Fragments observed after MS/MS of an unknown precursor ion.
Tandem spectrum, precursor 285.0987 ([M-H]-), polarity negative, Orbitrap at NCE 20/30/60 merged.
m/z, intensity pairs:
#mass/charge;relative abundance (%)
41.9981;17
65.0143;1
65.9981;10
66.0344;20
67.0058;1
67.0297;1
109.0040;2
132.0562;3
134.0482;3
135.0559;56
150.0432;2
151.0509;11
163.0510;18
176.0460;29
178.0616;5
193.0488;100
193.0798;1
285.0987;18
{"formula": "C14H14N4O3", "smiles": "c1ncccc1CONC(=O)c1cc(=O)[nH]c(C2CC2)n1"}
